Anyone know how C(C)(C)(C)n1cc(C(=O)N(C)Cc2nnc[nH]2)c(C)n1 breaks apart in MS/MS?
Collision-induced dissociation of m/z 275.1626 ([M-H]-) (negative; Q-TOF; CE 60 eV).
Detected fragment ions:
80.0373 <34%> "C4H4N2-", 81.0450 <78%> "C4H5N2-", 82.0400 <3%> "C3H4N3-", 96.0817 <5%>, 137.1085 <100%> "C8H13N2-", 138.0669 <14%> "C6H8N3O-"
CCS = 183.9
